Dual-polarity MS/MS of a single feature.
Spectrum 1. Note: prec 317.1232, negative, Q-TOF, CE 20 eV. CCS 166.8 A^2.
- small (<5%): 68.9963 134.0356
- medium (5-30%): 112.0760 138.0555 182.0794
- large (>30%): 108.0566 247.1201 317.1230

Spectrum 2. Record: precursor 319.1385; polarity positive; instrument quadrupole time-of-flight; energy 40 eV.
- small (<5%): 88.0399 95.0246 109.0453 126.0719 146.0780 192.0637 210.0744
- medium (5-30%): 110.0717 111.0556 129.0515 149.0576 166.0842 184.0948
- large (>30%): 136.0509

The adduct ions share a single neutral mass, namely 318.1305 from 317.1232 as [M-H]-, 318.1312 from 319.1385 as [M+H]+.
1. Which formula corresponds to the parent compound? C13H17F3N4O2
2. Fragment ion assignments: from the [M+H]+ precursor, 184.0948 C7H13F3NO+; 166.0842 C7H11F3N+; 136.0509 C6H6N3O+; 129.0515 C7H7F2+; 110.0717 C5H8N3+
3. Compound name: 4-hydroxy-N-(2-methylpyrimidin-4-yl)-4-(trifluoromethyl)azepane-1-carboxamide
4. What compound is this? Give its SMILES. Cc1nccc(NC(=O)N2CCCC(O)(C(F)(F)F)CC2)n1
